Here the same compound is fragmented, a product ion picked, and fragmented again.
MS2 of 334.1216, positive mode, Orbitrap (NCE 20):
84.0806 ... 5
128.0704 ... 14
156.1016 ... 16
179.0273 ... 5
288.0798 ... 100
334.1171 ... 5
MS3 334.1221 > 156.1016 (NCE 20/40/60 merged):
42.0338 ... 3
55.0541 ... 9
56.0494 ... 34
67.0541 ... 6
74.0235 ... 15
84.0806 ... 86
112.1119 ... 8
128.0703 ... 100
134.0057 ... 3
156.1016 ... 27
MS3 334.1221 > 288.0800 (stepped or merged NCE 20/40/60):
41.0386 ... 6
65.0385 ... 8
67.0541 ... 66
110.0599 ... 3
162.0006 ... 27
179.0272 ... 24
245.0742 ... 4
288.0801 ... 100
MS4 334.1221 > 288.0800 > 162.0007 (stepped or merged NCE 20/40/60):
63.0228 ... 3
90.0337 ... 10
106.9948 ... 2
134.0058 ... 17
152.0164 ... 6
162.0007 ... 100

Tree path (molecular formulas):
C16H20N3O3S+ -(C8H6N2OS)-> C8H14NO2+
C16H20N3O3S+ -(C2H6O)-> C14H14N3O2S+ -(C6H10N2O)-> C8H4NOS+
Q: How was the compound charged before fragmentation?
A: [M+H]+
Q: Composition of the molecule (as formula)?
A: C16H19N3O3S
Q: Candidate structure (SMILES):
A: CCOC(=O)N1CCC(n2c(=S)[nH]c3ccccc3c2=O)CC1
Q: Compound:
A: ethyl 4-(4-oxo-2-thioxo-1,4-dihydro-3(2H)-quinazolinyl)-1-piperidinecarboxylate
